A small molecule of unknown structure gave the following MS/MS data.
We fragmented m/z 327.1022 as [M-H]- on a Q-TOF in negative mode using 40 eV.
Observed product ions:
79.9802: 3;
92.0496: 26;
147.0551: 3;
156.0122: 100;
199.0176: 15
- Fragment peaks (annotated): 199.0176 C7H7N2O3S-; 156.0122 C6H6NO2S-; 92.0496 C6H6N-
- Seeing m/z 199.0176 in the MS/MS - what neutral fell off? C7H12O2
- Based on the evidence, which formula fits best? C14H20N2O5S
- Proposed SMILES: CC(C)CC(CNC(=O)c1ccc(S(N)(=O)=O)cc1)C(=O)O
- Which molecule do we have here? 4-methyl-2-{[(4-sulfamoylphenyl)formamido]methyl}pentanoic acid
